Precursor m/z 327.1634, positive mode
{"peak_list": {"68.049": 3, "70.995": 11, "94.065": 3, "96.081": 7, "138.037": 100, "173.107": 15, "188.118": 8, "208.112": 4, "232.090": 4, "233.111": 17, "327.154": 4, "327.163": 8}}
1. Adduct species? [M+H]+
2. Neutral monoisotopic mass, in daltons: 326.1565
3. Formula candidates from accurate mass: C14H27FO5S (-0.6 ppm), C18H22N4S (-1.2 ppm), C15H20F2N4O2 (+2.1 ppm), C13H25F2N2O3P (-3.0 ppm), C10H21ClF2N8 (+4.7 ppm); 18 CHNOPSFCl formulas within 5 ppm
4. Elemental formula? C18H22N4S
5. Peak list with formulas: 233.111 C13H17N2S+; 173.107 C11H13N2+; 138.037 C7H8NS+
6. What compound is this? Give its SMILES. c1ccc(N2CC3CCN(Cc4csc(C5CC5)n4)C3C2)nc1
7. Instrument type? Orbitrap ID-X
8. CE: 45% (normalized)
